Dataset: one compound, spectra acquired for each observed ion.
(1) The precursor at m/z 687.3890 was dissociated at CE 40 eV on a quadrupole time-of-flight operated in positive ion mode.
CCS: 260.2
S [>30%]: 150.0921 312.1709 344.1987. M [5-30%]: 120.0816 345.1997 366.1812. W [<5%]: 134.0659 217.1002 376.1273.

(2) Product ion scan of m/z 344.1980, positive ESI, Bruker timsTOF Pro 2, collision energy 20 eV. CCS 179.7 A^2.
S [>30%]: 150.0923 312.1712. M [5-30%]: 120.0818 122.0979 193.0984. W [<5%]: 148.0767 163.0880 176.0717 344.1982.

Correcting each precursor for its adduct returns 343.1909 from 687.3890 as [2M+H]+, 343.1907 from 344.1980 as [M+H]+.
Formula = C19H25N3O3
Fragments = from the [M+H]+ precursor, 312.1712 C18H22N3O2+; 193.0984 C10H13N2O2+; 150.0923 C9H12NO+; 122.0979 C8H12N+; 120.0818 C8H10N+
Smiles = CCC(NC(=O)N1CCCC1c1ccc(COC)o1)c1ccncc1
